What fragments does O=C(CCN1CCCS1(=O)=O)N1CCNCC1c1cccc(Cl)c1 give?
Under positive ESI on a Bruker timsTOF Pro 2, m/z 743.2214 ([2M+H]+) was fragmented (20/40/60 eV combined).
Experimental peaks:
BIG PEAKS: 372.114
MID-SIZE PEAKS: 98.061 / 219.081
SMALL PEAKS: 134.028 / 197.084 / 251.095
Collision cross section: 256.5
